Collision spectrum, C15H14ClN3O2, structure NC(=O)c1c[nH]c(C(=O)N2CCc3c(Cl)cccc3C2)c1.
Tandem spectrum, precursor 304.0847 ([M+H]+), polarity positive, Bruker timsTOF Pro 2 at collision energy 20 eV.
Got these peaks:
peak_mz|Abundance
94.0293|7
120.0088|6
137.0353|65
151.0317|10
168.0582|100
194.0376|62
261.0796|23
287.0588|3
304.0858|67
CCS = 178.6
